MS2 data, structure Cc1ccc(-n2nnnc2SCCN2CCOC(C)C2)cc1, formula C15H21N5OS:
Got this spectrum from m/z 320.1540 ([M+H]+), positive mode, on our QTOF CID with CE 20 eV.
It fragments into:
Big peaks (> 30 %)	114.0917 [C6H12NO+] 160.0795 [C7H14NOS+] 320.1547 [C15H22N5OS+]
Mid-size peaks (5–30 %)	100.0758 [C5H10NO+] 128.1073 [C7H14NO+] 162.0762
